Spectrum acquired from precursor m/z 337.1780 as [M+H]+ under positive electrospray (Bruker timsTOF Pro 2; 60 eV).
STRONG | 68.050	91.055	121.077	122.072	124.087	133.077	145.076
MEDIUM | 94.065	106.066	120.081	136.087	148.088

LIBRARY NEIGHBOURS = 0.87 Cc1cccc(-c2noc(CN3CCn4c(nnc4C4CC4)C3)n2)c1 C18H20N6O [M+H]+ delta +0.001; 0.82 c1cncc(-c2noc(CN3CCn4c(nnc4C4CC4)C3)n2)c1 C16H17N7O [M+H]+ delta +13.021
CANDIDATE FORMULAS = C17H33ClS2 (-1.5 ppm), C17H24F4O2 (-1.5 ppm), C18H20N6O (+2.6 ppm), C10H24F4N6S (-3.6 ppm); 39 CHNOPSFCl formulas within 10 ppm
FORMULA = C18H20N6O
FRAGMENTS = 145.076 C9H9N2+, 136.087 C7H10N3+, 133.077 C8H9N2+, 124.087 C6H10N3+, 122.072 C6H8N3+, 121.077 C7H9N2+, 91.055 C7H7+, 68.050 C4H6N+
SMILES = Cc1ccc(-c2noc(CN3CCn4c(nnc4C4CC4)C3)n2)cc1
